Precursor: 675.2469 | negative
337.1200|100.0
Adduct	[2M-H]-
Formula	C19H18N2O4
Fragments	337.1200 C19H17N2O4-
Instrument	Bruker timsTOF Pro 2
Collision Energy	20 eV
Ccs	249.7
